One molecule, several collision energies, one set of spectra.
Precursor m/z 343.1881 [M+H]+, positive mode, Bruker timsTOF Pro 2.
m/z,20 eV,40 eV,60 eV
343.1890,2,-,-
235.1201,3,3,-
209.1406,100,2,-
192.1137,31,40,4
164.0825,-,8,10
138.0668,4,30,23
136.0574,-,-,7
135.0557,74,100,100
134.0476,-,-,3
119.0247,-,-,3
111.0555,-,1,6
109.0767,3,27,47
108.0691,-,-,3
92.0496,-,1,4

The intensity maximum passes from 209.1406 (C10H17N4O+) at low energy to 135.0557 (C7H7N2O+) at high energy.
Best-fit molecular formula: C17H22N6O2. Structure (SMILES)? c1cnc(N2CCC(NC(=O)Nc3ccnc(C)c3)CC2)c(=O)n1C. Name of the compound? 1-[1-(4-methyl-3-oxo-3,4-dihydropyrazin-2-yl)piperidin-4-yl]-3-(2-methylpyridin-4-yl)urea.
